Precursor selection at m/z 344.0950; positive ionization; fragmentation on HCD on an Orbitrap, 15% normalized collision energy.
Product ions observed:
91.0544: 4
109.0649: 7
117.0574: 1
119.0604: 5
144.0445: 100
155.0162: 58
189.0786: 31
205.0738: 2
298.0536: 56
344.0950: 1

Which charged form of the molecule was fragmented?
[M+H]+
Molecular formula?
C18H17NO4S
In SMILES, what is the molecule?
CCOC(=O)c1cc2ccccc2n1S(=O)(=O)c1ccc(C)cc1
Annotated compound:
NOD-IN-1
